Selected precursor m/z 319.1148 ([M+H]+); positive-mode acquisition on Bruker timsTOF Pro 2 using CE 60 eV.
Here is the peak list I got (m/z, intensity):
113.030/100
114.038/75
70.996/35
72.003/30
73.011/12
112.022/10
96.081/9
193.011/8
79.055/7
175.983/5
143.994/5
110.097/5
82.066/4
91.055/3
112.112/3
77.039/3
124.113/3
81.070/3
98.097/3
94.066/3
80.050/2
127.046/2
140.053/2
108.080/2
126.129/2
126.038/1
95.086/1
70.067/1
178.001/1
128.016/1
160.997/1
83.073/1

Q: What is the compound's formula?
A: C13H22N2O3S2
Q: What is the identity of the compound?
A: 2-{1-[(2,4-dimethyl-1,3-thiazol-5-yl)sulfonyl]azepan-4-yl}ethan-1-ol
Q: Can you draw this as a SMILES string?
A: Cc1nc(C)c(S(=O)(=O)N2CCCC(CCO)CC2)s1
